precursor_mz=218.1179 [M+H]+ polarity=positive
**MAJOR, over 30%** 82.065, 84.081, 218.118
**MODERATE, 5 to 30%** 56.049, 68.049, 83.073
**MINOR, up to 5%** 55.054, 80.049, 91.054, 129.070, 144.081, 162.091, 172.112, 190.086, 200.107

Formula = C13H15NO2
Fragments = 84.081 C5H10N+, 83.073 C5H9N+, 82.065 C5H8N+, 68.049 C4H6N+, 56.049 C3H6N+
Rdbe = 7
Class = Indolizidines
Np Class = Alkaloids; Lysine alkaloids
Smiles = C1CCN2C3C=CC4=CC(=O)OC4(C3)C2C1
Main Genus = Flueggea
Instrument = Orbitrap ID-X
Collision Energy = merged NCE 20/45/60
